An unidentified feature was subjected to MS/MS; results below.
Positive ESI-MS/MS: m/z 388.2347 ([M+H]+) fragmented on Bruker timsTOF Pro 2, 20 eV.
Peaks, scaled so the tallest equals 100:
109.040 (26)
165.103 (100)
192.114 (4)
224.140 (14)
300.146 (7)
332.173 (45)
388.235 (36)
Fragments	332.173 C16H22N5O3+, 300.146 C15H18N5O2+, 224.140 C11H18N3O2+, 192.114 C10H14N3O+, 165.103 C9H13N2O+, 109.040 C5H5N2O+
Formula	C20H29N5O3
Smiles	COC1(c2nc(C3CC3)no2)CCN(C(=O)c2cn(C(C)(C)C)nc2C)CC1
